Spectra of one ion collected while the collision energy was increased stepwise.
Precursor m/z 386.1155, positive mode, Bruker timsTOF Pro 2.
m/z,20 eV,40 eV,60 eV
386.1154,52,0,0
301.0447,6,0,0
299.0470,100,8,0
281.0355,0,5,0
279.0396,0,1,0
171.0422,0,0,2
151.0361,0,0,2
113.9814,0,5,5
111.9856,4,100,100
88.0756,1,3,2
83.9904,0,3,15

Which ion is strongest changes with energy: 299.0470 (C13H10F3N2OS+) at the low end, 111.9856 (C4H2NOS+) at the high end.
Adduct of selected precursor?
[M+H]+
Formula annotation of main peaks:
299.0470 C13H10F3N2OS+; 111.9856 C4H2NOS+; 83.9904 C3H2NS+
Best-fit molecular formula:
C17H18F3N3O2S
Canonical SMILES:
N1(C(CNC(=O)c2cscn2)c2ccc(C(F)(F)F)cc2)CCOCC1
